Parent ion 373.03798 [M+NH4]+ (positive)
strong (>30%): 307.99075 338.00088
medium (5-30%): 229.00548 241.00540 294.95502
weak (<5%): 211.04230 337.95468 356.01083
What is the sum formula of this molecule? C12H15Cl2NO5S. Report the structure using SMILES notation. c1(S(C)(=O)=O)ccc(C(O)C(CO)NC(=O)C(Cl)Cl)cc1. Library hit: thiamphenicol. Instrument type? Orbitrap ID-X. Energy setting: NCE 20%.
